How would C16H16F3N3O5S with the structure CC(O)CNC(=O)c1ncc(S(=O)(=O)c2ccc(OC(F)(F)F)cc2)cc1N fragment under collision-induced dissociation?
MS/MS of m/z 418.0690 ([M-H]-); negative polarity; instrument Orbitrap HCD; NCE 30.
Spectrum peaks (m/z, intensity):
+++, >30%: 317.0200, 374.0415 [C14H11F3N3O4S-]
++, 5-30%: 84.9905 [CF3O-], 224.9834 [C7H4F3O3S-], 332.0698, 346.0463, 347.0303, 418.0677 [C16H15F3N3O5S-]
+, <5%: 108.0329, 290.0928
